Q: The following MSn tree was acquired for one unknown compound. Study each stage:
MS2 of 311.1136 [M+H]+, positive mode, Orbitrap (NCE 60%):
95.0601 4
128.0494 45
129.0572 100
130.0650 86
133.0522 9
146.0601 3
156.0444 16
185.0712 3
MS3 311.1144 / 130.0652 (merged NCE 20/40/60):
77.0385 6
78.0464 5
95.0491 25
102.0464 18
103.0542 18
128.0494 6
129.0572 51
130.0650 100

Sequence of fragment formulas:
C16H15N4O3+, minus C7H7N3O3 gives C9H8N+
{"formula": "C16H14N4O3", "smiles": "O=C1NC(=O)N2CCN(C(=O)c3ccnc4ccccc34)CC12"}
